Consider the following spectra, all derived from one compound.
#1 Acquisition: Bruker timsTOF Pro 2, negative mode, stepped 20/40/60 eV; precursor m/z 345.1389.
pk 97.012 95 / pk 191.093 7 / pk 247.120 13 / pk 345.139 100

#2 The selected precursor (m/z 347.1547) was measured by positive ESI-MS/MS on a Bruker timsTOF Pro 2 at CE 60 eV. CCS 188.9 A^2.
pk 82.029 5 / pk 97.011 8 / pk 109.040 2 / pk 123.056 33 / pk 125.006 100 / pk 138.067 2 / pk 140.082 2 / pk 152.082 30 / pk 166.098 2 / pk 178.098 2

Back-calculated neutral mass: 346.1462 from 345.1389 as [M-H]-; 346.1474 from 347.1547 as [M+H]+.
FORMULA: C17H22N4O2S
FRAGMENTS: from the [M+H]+ precursor, 152.082 C7H10N3O+, 125.006 C6H5OS+, 123.056 C6H7N2O+, 97.011 C5H5S+, 82.029 C4H4NO+
SMILES: Cc1ccc(C(=O)NC2CCN(c3cc(C)nc(OC)n3)CC2)s1
NAME: N-[1-(2-methoxy-6-methylpyrimidin-4-yl)piperidin-4-yl]-5-methylthiophene-2-carboxamide
